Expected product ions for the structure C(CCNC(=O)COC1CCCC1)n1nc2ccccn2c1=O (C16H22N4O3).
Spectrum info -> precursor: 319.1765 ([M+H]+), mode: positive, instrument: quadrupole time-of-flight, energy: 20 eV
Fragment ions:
ProductMz	Height
116.0715	10
176.0826	12
193.1092	7
203.0933	9
251.1148	100
319.1767	16
CCS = 180.5
